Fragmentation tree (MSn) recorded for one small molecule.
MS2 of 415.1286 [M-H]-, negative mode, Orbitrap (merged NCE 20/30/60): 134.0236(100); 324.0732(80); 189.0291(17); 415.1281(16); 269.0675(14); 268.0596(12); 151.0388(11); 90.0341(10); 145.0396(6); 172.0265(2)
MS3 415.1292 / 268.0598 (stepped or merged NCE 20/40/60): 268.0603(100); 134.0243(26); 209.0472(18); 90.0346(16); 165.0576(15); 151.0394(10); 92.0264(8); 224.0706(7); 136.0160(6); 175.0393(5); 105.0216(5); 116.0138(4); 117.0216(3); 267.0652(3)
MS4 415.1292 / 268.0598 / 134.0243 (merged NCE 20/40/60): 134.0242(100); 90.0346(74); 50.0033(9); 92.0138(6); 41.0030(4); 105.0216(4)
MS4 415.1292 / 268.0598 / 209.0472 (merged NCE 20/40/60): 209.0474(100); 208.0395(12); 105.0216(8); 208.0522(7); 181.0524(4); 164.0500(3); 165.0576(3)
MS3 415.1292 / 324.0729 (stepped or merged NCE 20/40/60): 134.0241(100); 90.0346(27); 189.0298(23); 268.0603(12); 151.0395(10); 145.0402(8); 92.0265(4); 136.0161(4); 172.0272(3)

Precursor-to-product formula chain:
C24H19N2O5-, minus C7H7 gives C17H12N2O5-
1. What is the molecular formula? C24H20N2O5
2. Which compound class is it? Pyrazoles
3. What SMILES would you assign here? COC(=O)c1ccc(Oc2cn[nH]c2-c2ccc(OCc3ccccc3)cc2O)cc1
